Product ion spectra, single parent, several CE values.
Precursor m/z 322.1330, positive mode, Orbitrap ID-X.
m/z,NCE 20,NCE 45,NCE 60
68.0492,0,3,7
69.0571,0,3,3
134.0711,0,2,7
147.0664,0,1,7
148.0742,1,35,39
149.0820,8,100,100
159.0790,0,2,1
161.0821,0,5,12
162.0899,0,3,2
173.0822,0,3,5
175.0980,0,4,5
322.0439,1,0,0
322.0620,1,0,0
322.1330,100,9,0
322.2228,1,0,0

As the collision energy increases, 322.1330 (C14H20N5O2S+) gives way to 149.0820 (C7H9N4+) as the dominant ion.
Adduct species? [M+H]+
Note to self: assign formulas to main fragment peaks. 161.0821 C8H9N4+, 149.0820 C7H9N4+, 148.0742 C7H8N4+
Molecular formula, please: C14H19N5O2S
Putative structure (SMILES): Cc1cc2c(N3CCN(S(=O)(=O)C4CC4)CC3)nccn2n1
